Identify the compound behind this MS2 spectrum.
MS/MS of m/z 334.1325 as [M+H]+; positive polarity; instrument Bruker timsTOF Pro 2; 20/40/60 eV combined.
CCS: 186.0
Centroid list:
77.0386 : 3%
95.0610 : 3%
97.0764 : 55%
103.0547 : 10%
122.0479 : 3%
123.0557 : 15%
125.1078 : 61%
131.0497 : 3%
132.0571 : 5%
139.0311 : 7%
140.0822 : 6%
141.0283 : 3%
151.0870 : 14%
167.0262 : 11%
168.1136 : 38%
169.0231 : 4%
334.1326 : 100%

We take [M+H]+, so the intact neutral weighs 334.1325 - 1.0073 = 333.1252 Da.
Accurate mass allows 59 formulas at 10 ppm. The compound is C17H20ClN3O2 (+2.5 ppm, 9 rings plus double bonds).
Interpreting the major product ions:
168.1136 C8H14N3O+, loss of C9H7ClO
151.0870 C8H11N2O+, loss of C9H10ClNO
125.1078 C7H13N2+, loss of C10H8ClNO2
123.0557 C6H7N2O+, loss of C11H14ClNO
97.0764 C5H9N2+, loss of C12H12ClNO2
Everything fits CCn1nc(C)c(C(=O)NC2CCOc3c(Cl)cccc32)c1C, a C17H20ClN3O2 molecule.
